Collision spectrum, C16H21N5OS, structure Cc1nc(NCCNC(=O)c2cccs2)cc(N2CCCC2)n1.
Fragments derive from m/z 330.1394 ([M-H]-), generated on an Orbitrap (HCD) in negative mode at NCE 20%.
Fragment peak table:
s 30-100%: m/z 41.998 246.136 330.140
m 5-30%: m/z 82.996
